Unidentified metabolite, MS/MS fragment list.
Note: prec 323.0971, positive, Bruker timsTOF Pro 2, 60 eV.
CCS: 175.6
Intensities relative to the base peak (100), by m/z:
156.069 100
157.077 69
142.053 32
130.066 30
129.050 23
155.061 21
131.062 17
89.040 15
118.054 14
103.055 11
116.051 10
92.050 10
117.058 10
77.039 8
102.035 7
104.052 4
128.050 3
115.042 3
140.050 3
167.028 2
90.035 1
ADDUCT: [M+H]+
FORMULA: C17H14N4OS
SMILES: Cc1nc2ccccc2nc1Cn1cnc2c(C)csc2c1=O
